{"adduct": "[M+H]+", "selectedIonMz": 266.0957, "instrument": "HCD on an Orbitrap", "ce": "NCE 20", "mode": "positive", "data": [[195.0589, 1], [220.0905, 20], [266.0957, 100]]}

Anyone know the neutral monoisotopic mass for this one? 265.0885
Parent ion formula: C12H16N3O2S+
Deduce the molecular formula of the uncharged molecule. C12H15N3O2S
Any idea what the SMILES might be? Cc1nc(NC(C)C(=O)O)c2c(C)c(C)sc2n1
